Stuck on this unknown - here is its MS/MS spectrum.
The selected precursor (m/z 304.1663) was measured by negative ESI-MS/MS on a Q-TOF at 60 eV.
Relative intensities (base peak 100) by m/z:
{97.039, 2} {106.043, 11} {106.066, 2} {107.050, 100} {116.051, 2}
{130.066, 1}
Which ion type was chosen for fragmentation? [M-H]-
What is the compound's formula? C16H23N3O3
Substructures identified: amide; urea; benzene ring
What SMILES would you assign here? CCC(Oc1ccccc1C)C(=O)N1CC(NC(=O)NC)C1
State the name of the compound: 3-methyl-1-{1-[2-(2-methylphenoxy)butanoyl]azetidin-3-yl}urea
